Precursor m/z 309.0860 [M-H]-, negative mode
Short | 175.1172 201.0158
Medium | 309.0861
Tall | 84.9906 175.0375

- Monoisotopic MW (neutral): 310.0929
- Formulas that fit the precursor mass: C15H13F3N2O2 (+1.2 ppm), C10H16F6N2S (-1.8 ppm), C10H14N8O2S (-8.9 ppm); 60 CHNOPSFCl formulas within 10 ppm
- Which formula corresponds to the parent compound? C15H13F3N2O2
- Structure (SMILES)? Cc1ccncc1NC(=O)Cc1cccc(OC(F)(F)F)c1
- Instrument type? Bruker timsTOF Pro 2
- Collision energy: 20 eV
- CCS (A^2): 169.0
